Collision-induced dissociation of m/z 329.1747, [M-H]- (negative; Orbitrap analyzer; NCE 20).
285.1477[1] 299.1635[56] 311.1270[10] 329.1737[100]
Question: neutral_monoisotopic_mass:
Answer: 330.1831
Question: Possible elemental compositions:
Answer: C14H27N4O3P (-0.3 ppm), C15H27ClN4O2 (-0.8 ppm), C20H26O4 (-3.4 ppm), C11H28FN4O4P (-3.8 ppm); 16 CHNOPSFCl formulas within 5 ppm
Question: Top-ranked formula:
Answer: C20H26O4
Question: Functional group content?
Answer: lactone; alcohol; furan
Question: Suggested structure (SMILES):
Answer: CC1CCC23COC(=O)C2=CC(O)CC3C1(C)CCc1ccoc1
